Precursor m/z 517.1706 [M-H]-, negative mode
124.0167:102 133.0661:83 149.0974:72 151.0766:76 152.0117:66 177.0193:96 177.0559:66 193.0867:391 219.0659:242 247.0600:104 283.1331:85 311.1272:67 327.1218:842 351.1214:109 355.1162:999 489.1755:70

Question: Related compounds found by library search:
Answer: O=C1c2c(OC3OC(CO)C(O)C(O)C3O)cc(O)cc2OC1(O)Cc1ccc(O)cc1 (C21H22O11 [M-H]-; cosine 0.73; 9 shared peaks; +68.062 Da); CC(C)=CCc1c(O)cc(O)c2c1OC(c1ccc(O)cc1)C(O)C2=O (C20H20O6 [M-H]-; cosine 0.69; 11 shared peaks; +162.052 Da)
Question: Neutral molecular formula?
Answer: C26H30O11
Question: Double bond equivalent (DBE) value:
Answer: 12
Question: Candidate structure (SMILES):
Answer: CC(C)=CCc1c(OC2OC(CO)C(O)C(O)C2O)cc(O)c2c1OC(c1ccc(O)cc1)C(O)C2=O
Question: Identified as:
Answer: Phellamurin
Question: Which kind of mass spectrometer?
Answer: Orbitrap ID-X
Question: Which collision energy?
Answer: NCE 20/30/60 merged
